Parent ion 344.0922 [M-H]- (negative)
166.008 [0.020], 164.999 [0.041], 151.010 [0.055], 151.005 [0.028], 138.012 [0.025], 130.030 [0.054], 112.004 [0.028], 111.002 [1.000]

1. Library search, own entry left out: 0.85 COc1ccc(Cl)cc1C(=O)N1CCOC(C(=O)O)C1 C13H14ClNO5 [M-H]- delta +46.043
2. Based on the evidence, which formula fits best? C16H16ClN5O2
3. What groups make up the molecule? amide, benzene ring, pyrazole, aryl chloride
4. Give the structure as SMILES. Cn1nccc1CCNC(=O)c1nn(-c2ccc(Cl)cc2)cc1O
5. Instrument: Bruker timsTOF Pro 2
6. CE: 60 eV
7. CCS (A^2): 188.9
